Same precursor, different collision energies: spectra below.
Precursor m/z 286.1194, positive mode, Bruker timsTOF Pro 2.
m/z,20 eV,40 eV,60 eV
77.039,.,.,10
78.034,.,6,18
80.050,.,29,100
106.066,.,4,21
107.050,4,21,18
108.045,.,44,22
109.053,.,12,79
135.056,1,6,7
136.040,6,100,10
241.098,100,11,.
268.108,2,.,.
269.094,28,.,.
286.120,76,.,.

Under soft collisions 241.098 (C14H13N2O2+) leads; under hard collisions 80.050 (C5H6N+) leads.
ADDUCT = [M+H]+
FRAGMENTS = 269.094 C15H13N2O3+; 241.098 C14H13N2O2+; 136.040 C7H6NO2+; 109.053 C6H7NO+; 108.045 C6H6NO+; 106.066 C7H8N+; 80.050 C5H6N+; 78.034 C5H4N+
FORMULA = C15H15N3O3
SMILES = Cn1ccc(C(=O)Nc2ccc(CC(N)=O)cc2)cc1=O
